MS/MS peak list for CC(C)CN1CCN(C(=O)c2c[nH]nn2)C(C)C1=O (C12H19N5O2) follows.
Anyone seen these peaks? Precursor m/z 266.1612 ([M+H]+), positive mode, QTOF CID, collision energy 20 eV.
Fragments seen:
-----
70.030 / 0.15 C3H4NO+
100.113 / 0.43 C6H14N+
137.072 / 0.74 C7H9N2O+
139.062 / 0.19 C5H7N4O+
139.087 / 0.22 C7H11N2O+
143.119 / 0.49 C7H15N2O+
165.068 / 0.42
169.135 / 0.13 C9H17N2O+
193.135 / 0.15
195.125 / 1.00 C9H15N4O+
238.167 / 0.15 C11H20N5O+
266.162 / 0.51 C12H20N5O2+
-----
